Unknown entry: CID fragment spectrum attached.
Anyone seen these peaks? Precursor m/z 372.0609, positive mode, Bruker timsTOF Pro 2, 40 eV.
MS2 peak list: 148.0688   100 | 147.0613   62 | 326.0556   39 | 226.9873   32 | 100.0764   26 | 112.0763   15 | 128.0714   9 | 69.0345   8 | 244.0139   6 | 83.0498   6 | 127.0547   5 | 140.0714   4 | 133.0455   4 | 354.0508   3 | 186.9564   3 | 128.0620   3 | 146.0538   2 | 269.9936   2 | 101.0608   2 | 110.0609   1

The [M+H]+ assignment implies a neutral mass of 372.0609 - 1.0073 = 371.0536 Da.
Allowing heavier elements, C16H19BrFNO3 fits at +1.1 ppm (RDBE 7).
Sub-formulas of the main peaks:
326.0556 C15H18BrFNO+, loss of formic acid (or H2O + CO) (CH2O2)
244.0139 C10H12BrFN+, loss of C6H8O3
226.9873 C10H9BrF+, loss of C6H11NO3
148.0688 C10H9F+, loss of C6H11BrNO3
147.0613 C10H8F+, loss of C6H12BrNO3
128.0714 C6H10NO2+, loss of C10H10BrFO
112.0763 C6H10NO+, loss of C10H10BrFO2
100.0764 C5H10NO+, loss of C11H10BrFO2
69.0345 C4H5O+, loss of C12H15BrFNO2
The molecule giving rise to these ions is CC(CC(=O)O)CC(=O)N1CCCC1c1cc(F)cc(Br)c1 (C16H19BrFNO3).
